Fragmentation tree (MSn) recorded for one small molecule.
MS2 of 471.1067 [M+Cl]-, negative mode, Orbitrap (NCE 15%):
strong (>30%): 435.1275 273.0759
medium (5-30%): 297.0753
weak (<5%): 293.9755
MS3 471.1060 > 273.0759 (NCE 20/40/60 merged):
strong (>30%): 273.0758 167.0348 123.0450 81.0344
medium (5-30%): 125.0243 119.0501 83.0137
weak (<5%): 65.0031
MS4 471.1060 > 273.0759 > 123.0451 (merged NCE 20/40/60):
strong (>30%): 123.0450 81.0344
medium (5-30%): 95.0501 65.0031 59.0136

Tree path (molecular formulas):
C21H24ClO10- -(C6H11ClO5)-> C15H13O5- -(C8H6O3)-> C7H7O2-
Composition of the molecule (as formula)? C21H24O10
Proposed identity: Trilobatin
Structure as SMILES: O=C(CCc1ccc(O)cc1)c1c(O)cc(OC2OC(CO)C(O)C(O)C2O)cc1O
